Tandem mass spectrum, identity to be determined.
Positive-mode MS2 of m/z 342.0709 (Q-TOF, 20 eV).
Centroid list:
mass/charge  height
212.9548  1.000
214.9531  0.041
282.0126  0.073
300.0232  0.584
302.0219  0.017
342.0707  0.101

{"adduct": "[M+H]+", "formula": "C15H20BrNO3", "smiles": "COc1ccc(Br)c(C(=O)NC2CC(OC(C)C)C2)c1", "name": "2-bromo-5-methoxy-N-[(1s,3s)-3-(propan-2-yloxy)cyclobutyl]benzamide"}
